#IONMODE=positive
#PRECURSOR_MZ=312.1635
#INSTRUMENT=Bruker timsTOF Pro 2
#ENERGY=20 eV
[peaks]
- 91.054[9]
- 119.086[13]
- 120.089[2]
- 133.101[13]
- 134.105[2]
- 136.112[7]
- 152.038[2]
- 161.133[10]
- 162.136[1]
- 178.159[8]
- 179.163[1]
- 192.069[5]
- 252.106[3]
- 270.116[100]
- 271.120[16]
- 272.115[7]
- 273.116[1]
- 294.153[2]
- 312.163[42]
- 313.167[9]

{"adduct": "[M+H]+", "neutral_mass": "311.1555", "precursor_ion": "C16H26NO3S+", "fragments": "270.116 C13H20NO3S+, 133.101 C10H13+, 119.086 C9H11+", "neutral_losses": "C3H6 (propene) to 270.116", "diagnostic_ions": "91.054 = benzyl/tropylium", "formula": "C16H25NO3S", "rdbe": "5", "groups": "amide; benzene ring", "name": "2-(ethanesulfonyl)-N-{3-[4-(propan-2-yl)phenyl]propyl}acetamide", "smiles": "CCS(=O)(=O)CC(=O)NCCCc1ccc(C(C)C)cc1"}
